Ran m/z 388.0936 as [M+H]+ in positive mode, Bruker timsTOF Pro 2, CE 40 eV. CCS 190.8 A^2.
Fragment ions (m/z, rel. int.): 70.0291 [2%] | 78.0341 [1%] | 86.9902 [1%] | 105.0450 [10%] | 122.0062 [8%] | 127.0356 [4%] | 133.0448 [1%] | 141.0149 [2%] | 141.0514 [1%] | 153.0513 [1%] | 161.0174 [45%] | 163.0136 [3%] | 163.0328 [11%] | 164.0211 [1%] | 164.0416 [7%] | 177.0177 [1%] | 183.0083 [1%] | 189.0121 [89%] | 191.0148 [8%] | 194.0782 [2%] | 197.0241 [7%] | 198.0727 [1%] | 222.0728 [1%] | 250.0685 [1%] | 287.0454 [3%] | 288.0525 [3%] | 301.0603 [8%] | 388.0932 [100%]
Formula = C19H15F2N3O2S
Smiles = O=C(c1cnc(-c2ccccn2)s1)N1CCOC(c2ccc(F)cc2F)C1
